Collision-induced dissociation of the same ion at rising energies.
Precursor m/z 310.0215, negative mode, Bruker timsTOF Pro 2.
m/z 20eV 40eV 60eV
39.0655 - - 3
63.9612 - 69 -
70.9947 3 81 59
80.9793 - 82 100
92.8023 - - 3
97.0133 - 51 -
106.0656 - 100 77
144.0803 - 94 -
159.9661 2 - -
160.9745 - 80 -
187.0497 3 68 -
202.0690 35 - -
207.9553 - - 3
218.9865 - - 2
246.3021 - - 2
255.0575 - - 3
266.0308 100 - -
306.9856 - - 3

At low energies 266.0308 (C12H12NO2S2-) dominates the spectrum; 80.9793 (C4HS-) does so at high energies.
Adduct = [M-H]-
Fragments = 266.0308 C12H12NO2S2-, 160.9745 C5H5O2S2-, 106.0656 C7H8N-, 97.0133 C5H5S-, 80.9793 C4HS-, 63.9612 O2S-
Formula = C13H13NO4S2
Smiles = c1ccc(NS(=O)(=O)c2cc(C)c(C(=O)O)s2)c(C)c1
